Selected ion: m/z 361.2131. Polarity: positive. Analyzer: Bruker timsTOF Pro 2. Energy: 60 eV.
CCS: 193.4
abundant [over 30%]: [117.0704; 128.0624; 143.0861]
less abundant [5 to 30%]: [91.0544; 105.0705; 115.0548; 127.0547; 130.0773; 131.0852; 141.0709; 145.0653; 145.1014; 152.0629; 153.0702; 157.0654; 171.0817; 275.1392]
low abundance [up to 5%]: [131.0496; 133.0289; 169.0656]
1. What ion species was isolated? [M+H]+
2. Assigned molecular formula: C20H28N2O4
3. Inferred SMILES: O=C(O)c1ccccc1C1CCN(C(=O)NCCOC2CCCC2)CC1
4. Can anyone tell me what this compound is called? 2-(1-{[2-(cyclopentyloxy)ethyl]carbamoyl}piperidin-4-yl)benzoic acid
